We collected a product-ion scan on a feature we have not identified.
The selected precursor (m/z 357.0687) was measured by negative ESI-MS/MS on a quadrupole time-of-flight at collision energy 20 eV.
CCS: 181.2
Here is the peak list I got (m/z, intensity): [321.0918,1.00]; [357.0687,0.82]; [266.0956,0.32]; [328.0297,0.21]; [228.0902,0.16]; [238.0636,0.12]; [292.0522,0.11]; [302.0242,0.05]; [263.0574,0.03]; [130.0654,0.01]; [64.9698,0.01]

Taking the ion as [M-H]-, the neutral mass is 357.0687 + 1.0073 = 358.0760 Da.
Taking C15H19ClN2O4S from the 137 candidates at 10 ppm (+1.6 ppm error, RDBE 7).
The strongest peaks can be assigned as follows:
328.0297 C13H13ClN2O4S-, loss of C2H5
321.0918 C15H17N2O4S-, loss of hydrogen chloride (ClH)
292.0522 C13H12N2O4S-, loss of C2H6Cl
238.0636 C12H13ClNO2-, loss of C3H5NO2S
Fragmentation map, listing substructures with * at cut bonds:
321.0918 *c1ccc(C(=O)NCC2CCCO2)cc1S(=O)(=O)NC1CC1
238.0636 *c1cc(C(=O)NCC2CCCO2)ccc1Cl
Spectrum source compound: O=C(NCC1CCCO1)c1ccc(Cl)c(S(=O)(=O)NC2CC2)c1, C15H19ClN2O4S.
